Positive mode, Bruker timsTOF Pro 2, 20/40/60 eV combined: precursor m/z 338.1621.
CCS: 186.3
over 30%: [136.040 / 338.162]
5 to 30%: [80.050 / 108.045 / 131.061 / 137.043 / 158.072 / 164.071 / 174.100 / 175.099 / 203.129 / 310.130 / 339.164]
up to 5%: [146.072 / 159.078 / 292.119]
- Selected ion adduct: [M+H]+
- Neutral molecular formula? C18H19N5O2
- Name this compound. 2-ethoxy-6-methyl-N-{[2-(1H-pyrazol-1-yl)pyridin-4-yl]methyl}pyridine-3-carboxamide
- Compound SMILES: CCOc1nc(C)ccc1C(=O)NCc1ccnc(-n2cccn2)c1
